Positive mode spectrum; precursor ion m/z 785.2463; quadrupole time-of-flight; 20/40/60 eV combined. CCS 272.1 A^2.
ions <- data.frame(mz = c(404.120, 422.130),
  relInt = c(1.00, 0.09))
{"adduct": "[2M+Na]+", "neutral_mass": "381.1300", "formula": "C18H18F3N3O3"}
